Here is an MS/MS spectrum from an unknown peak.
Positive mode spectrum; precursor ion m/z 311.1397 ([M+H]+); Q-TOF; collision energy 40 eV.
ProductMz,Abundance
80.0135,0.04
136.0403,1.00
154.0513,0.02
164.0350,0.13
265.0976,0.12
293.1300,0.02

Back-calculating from [M+H]+, 311.1397 - 1.0073 yields a neutral mass of 310.1324 Da.
Got 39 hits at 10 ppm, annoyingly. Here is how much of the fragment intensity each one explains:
C11H18N8OS 0.0 ppm, 100%
C15H19FN2O4 -1.5 ppm, 100%
C18H18N2O3 +2.2 ppm, 100%
Result: C18H18N2O3 (+2.2 ppm, RDBE 11). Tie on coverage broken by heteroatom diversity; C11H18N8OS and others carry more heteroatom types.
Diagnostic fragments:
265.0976 C16H13N2O2+, loss of C2H6O
164.0350 C8H6NO3+, loss of C10H13N
136.0403 C7H6NO2+, loss of C11H13NO
80.0135 C4H2NO+, loss of C14H17NO2
Here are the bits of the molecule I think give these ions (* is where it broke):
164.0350 *C(=O)c1ccc2c(n1)OCCO2
136.0403 *c1ccc2c(n1)OCCO2
Verdict: O=C(Nc1ccc(C2CCC2)cc1)c1ccc2c(n1)OCCO2 (formula C18H18N2O3).
